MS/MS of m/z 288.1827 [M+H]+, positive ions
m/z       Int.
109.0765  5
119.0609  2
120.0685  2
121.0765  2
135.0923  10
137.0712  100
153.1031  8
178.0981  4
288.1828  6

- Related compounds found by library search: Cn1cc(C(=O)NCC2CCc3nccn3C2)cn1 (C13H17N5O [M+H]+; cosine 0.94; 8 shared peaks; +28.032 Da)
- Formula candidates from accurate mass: C7H23ClFN9 (+1.8 ppm), C15H21N5O (+2.8 ppm), C14H26ClN3O (-3.5 ppm), C14H25NO5 (+7.5 ppm); 10 CHNOPSFCl formulas within 10 ppm
- What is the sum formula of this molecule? C15H21N5O
- Formula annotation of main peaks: 178.0981 C9H12N3O+; 137.0712 C7H9N2O+; 135.0923 C8H11N2+; 109.0765 C6H9N2+
- In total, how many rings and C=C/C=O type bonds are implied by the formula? 8
- Predicted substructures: amide, imidazole, pyrazole
- Best-matching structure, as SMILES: CCc1nn(C)cc1C(=O)NCC1CCc2nccn2C1
- What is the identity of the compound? 3-ethyl-N-({5H,6H,7H,8H-imidazo[1,2-a]pyridin-6-yl}methyl)-1-methyl-1H-pyrazole-4-carboxamide
- Which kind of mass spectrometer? Bruker timsTOF Pro 2
- CE: 40 eV
- Collision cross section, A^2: 171.4
